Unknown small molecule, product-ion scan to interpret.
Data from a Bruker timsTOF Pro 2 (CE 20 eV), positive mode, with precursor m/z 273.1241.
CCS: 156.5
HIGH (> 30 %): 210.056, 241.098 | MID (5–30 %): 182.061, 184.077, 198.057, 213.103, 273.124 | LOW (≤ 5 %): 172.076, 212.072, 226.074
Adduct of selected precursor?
[M+H]+
Monoisotopic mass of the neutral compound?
272.1161
The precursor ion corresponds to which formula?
C15H17N2O3+
Calculated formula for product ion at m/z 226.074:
C13H10N2O2+
Which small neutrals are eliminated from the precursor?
CH4O (methanol) to 241.098
Formula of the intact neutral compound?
C15H16N2O3
Elucidated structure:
COCc1cccc(NC(=O)c2ccn(C)c(=O)c2)c1
